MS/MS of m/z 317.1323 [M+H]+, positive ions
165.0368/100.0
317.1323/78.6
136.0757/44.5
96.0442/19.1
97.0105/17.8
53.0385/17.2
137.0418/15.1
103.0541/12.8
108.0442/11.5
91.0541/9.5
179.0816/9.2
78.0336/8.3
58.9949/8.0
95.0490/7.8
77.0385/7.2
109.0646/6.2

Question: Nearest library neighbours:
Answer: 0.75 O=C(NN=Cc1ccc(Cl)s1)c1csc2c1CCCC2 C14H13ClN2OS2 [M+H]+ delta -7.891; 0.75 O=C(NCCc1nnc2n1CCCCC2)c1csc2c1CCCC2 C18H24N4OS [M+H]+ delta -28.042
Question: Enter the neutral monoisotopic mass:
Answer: 316.1245
Question: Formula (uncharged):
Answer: C17H20N2O2S
Question: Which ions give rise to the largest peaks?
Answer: 165.0368 C9H9OS+, 136.0757 C8H10NO+, 97.0105 C5H5S+
Question: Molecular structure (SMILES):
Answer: CCC(=NNC(=O)c1csc2c1CCCC2)c1ccc(C)o1
Question: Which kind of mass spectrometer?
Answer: Orbitrap ID-X, MSn scans merged into one pseudo-MS2
Question: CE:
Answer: merged NCE 20/30/40/60
